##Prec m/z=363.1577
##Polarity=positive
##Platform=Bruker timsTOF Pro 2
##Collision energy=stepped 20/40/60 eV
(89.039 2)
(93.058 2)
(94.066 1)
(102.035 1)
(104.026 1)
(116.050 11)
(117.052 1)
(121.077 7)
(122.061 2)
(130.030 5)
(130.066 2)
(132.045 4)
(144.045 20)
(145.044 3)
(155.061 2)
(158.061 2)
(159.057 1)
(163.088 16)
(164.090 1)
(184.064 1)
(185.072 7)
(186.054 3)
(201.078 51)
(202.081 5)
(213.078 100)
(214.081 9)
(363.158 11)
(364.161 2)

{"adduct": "[M+H]+", "formula": "C19H18N6O2", "smiles": "CC(=O)Nc1ccc(NCc2nnc3n(C)c(=O)c4ccccc4n23)cc1"}
